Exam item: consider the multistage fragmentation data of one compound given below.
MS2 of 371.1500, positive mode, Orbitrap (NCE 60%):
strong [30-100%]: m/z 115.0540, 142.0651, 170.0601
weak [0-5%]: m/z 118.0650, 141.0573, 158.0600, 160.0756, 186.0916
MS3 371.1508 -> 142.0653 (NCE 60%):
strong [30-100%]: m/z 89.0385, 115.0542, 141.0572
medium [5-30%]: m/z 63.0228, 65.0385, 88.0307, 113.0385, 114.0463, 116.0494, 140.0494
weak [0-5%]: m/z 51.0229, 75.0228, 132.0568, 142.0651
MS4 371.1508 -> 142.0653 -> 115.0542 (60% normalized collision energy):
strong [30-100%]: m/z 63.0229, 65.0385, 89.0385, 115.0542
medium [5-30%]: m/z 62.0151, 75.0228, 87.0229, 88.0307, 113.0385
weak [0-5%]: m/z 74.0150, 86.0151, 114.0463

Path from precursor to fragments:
C22H19N4O2+ -(C12H11N3O2)-> C10H8N+ -(CHN)-> C9H7+
Q: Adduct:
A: [M+H]+
Q: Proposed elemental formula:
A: C22H18N4O2
Q: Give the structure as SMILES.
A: Cn1nc(-c2ccccc2NC(=O)c2ccc(-n3cccc3)cc2)ccc1=O
